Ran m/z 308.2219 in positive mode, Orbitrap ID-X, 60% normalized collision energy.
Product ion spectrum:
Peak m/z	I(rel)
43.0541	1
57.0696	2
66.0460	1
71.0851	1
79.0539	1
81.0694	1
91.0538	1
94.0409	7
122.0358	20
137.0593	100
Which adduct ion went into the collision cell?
[M+H]+
Theoretical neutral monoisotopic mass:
307.2147
What's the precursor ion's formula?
C18H30NO3+
What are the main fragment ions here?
137.0593 C8H9O2+, 122.0358 C7H6O2+, 94.0409 C6H6O+
Determine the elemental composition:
C18H29NO3
Inferred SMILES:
c1cc(CNC(=O)CCCCCCCCC)cc(OC)c1O
Putative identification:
n-vanillyldecanamide
Which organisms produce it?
Capsicum annuum
